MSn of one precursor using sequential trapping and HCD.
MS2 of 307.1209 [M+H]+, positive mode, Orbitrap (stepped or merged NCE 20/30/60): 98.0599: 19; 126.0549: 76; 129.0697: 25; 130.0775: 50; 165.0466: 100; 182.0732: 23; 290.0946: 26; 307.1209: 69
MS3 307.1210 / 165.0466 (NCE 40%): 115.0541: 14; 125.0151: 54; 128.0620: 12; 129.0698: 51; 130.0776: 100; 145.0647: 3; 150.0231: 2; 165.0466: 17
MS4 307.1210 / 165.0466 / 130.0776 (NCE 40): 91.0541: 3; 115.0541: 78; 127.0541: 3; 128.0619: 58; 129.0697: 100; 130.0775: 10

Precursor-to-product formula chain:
C16H20ClN2O2+, minus C6H10N2O2 gives C10H10Cl+, minus Cl gives C10H10+
1. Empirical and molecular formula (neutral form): C16H19ClN2O2
2. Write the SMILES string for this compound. O=C1CC(C(=O)N2CCCC2c2ccc(Cl)cc2)CCN1
